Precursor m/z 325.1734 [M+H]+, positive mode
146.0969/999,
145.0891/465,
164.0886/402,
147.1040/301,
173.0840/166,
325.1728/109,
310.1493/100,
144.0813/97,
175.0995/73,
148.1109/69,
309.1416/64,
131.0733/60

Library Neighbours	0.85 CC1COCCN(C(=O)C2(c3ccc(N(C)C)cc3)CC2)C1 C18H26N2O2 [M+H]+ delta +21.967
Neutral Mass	324.1649
Formula	C17H22F2N2O2
Fragments	310.1493 C16H20F2N2O2+, 309.1416 C16H19F2N2O2+, 175.0995 C11H13NO+, 173.0840 C11H11NO+, 164.0886 C7H12F2NO+, 146.0969 C10H12N+, 145.0891 C10H11N+, 144.0813 C10H10N+
Neutral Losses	CH3 (a methyl radical) to 310.1493
Smiles	CN(C)c1ccc(C2(C(=O)N3CCOCC(F)(F)C3)CC2)cc1
Instrument	Bruker timsTOF Pro 2
Collision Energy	40 eV
